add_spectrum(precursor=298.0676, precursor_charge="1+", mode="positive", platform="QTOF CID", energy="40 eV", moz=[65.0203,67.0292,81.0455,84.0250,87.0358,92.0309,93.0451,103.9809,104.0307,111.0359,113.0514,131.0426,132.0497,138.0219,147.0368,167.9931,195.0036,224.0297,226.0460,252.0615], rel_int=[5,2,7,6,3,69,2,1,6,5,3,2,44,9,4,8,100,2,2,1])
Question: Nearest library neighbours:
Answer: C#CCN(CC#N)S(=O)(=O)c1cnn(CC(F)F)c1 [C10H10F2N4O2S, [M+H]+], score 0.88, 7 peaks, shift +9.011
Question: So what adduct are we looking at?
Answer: [M+H]+
Question: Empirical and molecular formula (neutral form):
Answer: C9H13F2N3O4S
Question: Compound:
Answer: 2-[N-methyl-1-(2,2-difluoroethyl)-1H-pyrazole-4-sulfonamido]propanoic acid
Question: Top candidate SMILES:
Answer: OC(=O)C(C)N(C)S(=O)(=O)c1cnn(CC(F)F)c1
